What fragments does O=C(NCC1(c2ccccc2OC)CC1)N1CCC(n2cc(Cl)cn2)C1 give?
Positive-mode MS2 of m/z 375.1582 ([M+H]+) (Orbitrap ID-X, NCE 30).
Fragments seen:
70.0651 (12), 91.0542 (4), 96.0444 (2), 103.0058 (3), 105.0699 (4), 119.0492 (4), 133.0649 (6), 146.0726 (2), 155.0371 (13), 161.0961 (88), 172.0638 (75), 198.0429 (100), 204.1021 (16), 215.0696 (3)
